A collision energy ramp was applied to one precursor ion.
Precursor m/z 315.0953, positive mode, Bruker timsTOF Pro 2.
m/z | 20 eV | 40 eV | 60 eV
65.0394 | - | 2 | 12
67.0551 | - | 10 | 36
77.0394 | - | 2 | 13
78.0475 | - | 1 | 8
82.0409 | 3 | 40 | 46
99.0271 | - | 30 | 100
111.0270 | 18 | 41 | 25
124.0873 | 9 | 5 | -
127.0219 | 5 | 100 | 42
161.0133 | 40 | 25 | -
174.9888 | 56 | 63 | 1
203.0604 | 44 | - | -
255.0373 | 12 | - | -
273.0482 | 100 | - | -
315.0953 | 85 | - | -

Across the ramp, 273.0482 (C9H13N4O2S2+) is the base peak at the low end and 99.0271 (C5H7S+) at the high end.
Q: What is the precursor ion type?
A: [M+H]+
Q: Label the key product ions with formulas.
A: 273.0482 C9H13N4O2S2+, 255.0373 C9H11N4OS2+, 203.0604 C6H11N4O2S+, 174.9888 C6H7O2S2+, 161.0133 C3H5N4O2S+, 111.0270 C6H7S+, 99.0271 C5H7S+, 82.0409 C3H4N3+
Q: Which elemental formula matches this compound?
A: C12H18N4O2S2
Q: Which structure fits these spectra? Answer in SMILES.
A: O=S(=O)(NCc1ncnn1C(C)C)c1cc(C)c(C)s1
